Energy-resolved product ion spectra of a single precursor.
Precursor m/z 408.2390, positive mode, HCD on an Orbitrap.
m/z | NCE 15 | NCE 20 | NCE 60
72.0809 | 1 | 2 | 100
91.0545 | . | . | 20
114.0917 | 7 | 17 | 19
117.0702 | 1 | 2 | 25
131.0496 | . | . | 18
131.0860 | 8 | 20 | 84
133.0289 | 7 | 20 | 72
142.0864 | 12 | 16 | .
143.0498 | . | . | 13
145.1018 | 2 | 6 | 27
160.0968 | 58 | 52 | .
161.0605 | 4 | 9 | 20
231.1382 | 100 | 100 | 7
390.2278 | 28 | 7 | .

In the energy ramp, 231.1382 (C15H19O2+) starts as the base peak and 72.0809 (C4H10N+) ends as it.
Question: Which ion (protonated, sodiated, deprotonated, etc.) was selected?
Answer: [M+H]+
Question: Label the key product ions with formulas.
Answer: 390.2278 C22H32NO5+, 231.1382 C15H19O2+, 161.0605 C10H9O2+, 160.0968 C7H14NO3+, 145.1018 C11H13+, 143.0498 C10H7O+, 142.0864 C7H12NO2+, 133.0289 C8H5O2+
Question: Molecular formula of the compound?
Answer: C22H33NO6
Question: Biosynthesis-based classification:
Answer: Terpenoids / Sesquiterpenoids
Question: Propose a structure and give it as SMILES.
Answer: CC(=O)NC(C(=O)OC1CCC(C)(C)C2CC=C3C(=O)OCC3(O)C12C)C(C)C
Question: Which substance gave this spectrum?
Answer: Berkedrimane B
